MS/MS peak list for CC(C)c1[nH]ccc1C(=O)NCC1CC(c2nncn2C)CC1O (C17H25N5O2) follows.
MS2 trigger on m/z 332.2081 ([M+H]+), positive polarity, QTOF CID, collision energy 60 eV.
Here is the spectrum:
strong, above 30% of base peak:
93.0579 [C6H7N+] 108.0815 [C7H10N+] 121.0531 136.0765 [C8H10NO+]
medium, 5-30%:
80.0502 [C5H6N+] 84.0564 [C3H6N3+] 92.0502 [C6H6N+] 147.0800 150.1037 [C8H12N3+] 162.1034 [C9H12N3+] 197.1408 [C9H17N4O+]
